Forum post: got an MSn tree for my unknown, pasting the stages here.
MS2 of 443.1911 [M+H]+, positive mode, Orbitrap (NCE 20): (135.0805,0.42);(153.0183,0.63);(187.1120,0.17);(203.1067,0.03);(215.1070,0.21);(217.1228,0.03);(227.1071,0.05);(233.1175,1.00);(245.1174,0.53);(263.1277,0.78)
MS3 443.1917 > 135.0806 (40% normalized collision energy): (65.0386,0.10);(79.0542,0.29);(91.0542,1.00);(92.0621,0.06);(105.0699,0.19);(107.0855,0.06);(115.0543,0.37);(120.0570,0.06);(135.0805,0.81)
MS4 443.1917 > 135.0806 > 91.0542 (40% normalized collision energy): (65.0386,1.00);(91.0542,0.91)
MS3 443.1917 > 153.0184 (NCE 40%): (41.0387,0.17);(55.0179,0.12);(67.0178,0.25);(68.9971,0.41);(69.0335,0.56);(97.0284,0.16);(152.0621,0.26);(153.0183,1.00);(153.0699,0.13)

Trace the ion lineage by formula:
C21H31O10+ -(C12H20O9)-> C9H11O+ -(C2H4O)-> C7H7+
Formula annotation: C21H30O10
What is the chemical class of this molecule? Prenol lipids / Sesquiterpenoids
What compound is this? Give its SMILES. O=C1C=C(C)C(O)(C=CC(C)=CC(=O)O)C(C)(COC2OC(CO)C(O)C(O)C2O)C1
Which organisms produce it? Persea americana
